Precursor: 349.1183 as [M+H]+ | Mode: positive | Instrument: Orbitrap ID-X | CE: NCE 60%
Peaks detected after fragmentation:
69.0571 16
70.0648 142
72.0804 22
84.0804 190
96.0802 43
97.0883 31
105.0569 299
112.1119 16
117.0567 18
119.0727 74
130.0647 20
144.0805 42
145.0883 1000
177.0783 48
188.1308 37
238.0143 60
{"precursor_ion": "C15H20F3N2O2S+", "fragments": "238.0143 C8H7F3NO2S+, 145.0883 C10H11N+, 144.0805 C10H10N+, 119.0727 C8H9N+, 105.0569 C7H7N+, 96.0802 C6H10N+, 84.0804 C5H10N+, 70.0648 C4H8N+", "diagnostic_ions": "70.0648 = pyrrolinium (proline/pyrrolidine immonium)", "formula": "C15H19F3N2O2S", "smiles": "N1(C2CCN(c3ccc(S(=O)(=O)C(F)(F)F)cc3)C2)CCCC1"}
